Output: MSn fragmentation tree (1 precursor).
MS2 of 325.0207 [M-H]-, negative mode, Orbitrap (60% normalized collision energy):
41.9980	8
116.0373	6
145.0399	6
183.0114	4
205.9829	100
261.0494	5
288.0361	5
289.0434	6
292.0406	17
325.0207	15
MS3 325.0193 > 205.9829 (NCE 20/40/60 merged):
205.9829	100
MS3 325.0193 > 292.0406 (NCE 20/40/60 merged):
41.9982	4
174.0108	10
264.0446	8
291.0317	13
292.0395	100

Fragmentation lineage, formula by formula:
C17H10ClN2OS- -(HS)-> C17H9ClN2O-
Which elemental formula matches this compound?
C17H11ClN2OS
Identify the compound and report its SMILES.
O=c1nc(Cc2csc3ccc(Cl)cc23)[nH]c2ccccc12
